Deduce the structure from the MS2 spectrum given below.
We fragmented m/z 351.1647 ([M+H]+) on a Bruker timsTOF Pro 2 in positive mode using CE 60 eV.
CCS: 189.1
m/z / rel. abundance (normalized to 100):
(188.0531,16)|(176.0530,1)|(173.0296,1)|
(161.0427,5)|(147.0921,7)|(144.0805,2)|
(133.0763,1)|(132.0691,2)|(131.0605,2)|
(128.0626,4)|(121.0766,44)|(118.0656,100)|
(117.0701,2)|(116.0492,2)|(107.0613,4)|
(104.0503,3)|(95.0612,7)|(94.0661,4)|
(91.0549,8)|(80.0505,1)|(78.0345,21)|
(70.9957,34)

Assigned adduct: [M+H]+. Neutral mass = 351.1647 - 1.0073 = 350.1574 Da.
Accurate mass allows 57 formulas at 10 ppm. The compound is C20H22N4S (+2.6 ppm, 12 rings plus double bonds).
My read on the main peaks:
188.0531 C11H10NS+, loss of C9H13N3
121.0766 C7H9N2+, loss of C13H14N2S
118.0656 C8H8N+, loss of C12H15N3S
91.0549 C7H7+, loss of C13H16N4S
78.0345 C5H4N+, loss of C15H19N3S
Substructures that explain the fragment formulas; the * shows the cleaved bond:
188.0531 *Cc1csc(-c2ccc(C)cc2)n1
91.0549 *c1ccc(C)cc1
78.0345 *c1ccccn1
Compound: C1CN(Cc2csc(-c3ccc(C)cc3)n2)CCN1c1ccccn1; Formula: C20H22N4S
